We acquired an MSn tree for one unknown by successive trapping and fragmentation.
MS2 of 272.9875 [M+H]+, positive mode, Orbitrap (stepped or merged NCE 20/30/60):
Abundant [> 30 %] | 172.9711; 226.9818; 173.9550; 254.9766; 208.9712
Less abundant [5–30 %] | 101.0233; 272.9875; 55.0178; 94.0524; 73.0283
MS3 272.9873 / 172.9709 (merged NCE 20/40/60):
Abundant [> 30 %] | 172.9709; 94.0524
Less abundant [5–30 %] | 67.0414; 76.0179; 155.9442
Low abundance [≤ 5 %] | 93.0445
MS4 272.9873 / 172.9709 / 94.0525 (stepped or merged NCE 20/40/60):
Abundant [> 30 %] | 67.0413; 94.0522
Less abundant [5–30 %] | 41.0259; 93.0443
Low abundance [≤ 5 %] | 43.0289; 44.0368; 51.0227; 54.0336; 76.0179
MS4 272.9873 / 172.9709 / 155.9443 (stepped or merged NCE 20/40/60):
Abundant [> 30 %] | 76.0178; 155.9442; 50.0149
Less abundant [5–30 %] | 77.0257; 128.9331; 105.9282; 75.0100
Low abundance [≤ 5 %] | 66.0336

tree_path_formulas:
C9H10BrN2O3+, minus C4H4O3 gives C5H6BrN2+, minus Br gives C5H6N2+
C9H10BrN2O3+, minus C4H4O3 gives C5H6BrN2+, minus H3N gives C5H3BrN+
1. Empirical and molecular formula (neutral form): C9H9BrN2O3
2. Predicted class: Organic nitrogen compounds > Organonitrogen compounds > N-arylamides
3. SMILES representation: O=C(O)CCC(=O)Nc1ccc(Br)cn1
4. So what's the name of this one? Bikinin
